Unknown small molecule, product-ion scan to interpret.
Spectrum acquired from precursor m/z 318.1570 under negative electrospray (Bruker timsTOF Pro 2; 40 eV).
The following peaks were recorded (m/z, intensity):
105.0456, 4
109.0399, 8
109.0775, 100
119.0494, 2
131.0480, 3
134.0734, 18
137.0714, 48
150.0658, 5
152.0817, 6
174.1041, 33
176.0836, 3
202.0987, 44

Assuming [M-H]-, what neutral mass results? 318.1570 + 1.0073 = 319.1643 Da.
20 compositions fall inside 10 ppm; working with C15H21N5O3 (-0.5 ppm; RDBE 8).
Peak-by-peak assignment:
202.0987 C11H12N3O-, loss of C4H8N2O2
174.1041 C10H12N3-, loss of C5H8N2O3
152.0817 C7H10N3O-, loss of C8H10N2O2
150.0658 C7H8N3O-, loss of C8H12N2O2
137.0714 C7H9N2O-, loss of C8H11N3O2
134.0734 C7H8N3-, loss of C8H12N2O3
109.0775 C6H9N2-, loss of C9H11N3O3
109.0399 C5H5N2O-, loss of C10H15N3O2
105.0456 C6H5N2-, loss of C9H15N3O3
Fragment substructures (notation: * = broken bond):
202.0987 *C1CC(*)N(C(=O)c2cc(C(C)C)[nH]n2)C1
137.0714 *C(=O)c1cc(C(C)C)[nH]n1
109.0775 *c1cc(C(C)C)[nH]n1
109.0399 *CC(*)c1nc(C)no1
The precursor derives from 5-[(2R,4R)-4-methoxy-1-[5-(propan-2-yl)-1H-pyrazole-3-carbonyl]pyrrolidin-2-yl]-3-methyl-1,2,4-oxadiazole (C15H21N5O3), SMILES COC1CC(c2nc(C)no2)N(C(=O)c2cc(C(C)C)[nH]n2)C1.
